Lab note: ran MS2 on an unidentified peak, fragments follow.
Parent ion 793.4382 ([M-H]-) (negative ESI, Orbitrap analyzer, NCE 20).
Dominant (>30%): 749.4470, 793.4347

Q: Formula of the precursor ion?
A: C42H65O14-
Q: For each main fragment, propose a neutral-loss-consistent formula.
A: 749.4470 C41H65O12-
Q: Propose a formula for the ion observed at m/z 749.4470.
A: C41H65O12-
Q: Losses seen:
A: CO2 (carbon dioxide) to 749.4470
Q: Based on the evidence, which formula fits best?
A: C42H66O14
Q: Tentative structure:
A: CC1CCC2(C(=O)O)CCC3(C(=O)O)C(=CCC4C5(C)CCC(OC6OC(C)C(OC7OC(CO)C(O)C(O)C7O)C(O)C6O)C(C)(C)C5CCC43C)C2C1C
Q: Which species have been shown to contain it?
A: Adina rubella
